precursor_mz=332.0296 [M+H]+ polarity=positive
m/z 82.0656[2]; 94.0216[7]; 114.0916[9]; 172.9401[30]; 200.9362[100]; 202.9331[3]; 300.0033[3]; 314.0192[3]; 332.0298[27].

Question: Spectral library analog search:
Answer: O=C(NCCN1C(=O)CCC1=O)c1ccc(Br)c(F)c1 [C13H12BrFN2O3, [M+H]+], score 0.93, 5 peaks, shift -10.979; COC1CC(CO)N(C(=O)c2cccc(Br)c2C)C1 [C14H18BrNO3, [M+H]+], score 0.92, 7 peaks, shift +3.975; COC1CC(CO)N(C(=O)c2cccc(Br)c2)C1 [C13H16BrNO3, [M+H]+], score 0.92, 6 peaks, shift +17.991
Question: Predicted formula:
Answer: C13H15BrFNO3
Question: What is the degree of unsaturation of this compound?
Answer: 6
Question: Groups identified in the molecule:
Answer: amide, alcohol, methoxy, benzene ring, pyrrolidine, aryl fluoride, aryl bromide
Question: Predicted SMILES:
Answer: COC1CC(CO)N(C(=O)c2ccc(F)cc2Br)C1
Question: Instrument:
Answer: Bruker timsTOF Pro 2
Question: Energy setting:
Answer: stepped 20/40/60 eV
Question: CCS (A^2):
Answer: 158.9
